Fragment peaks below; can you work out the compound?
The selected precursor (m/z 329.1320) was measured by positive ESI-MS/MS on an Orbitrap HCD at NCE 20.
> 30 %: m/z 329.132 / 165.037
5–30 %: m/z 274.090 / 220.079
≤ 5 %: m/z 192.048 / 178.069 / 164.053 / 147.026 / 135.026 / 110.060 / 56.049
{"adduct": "[M+H]+", "formula": "C18H20N2O2S", "smiles": "CCSc1ccccc1C(=O)N1CC(Oc2ccnc(C)c2)C1"}
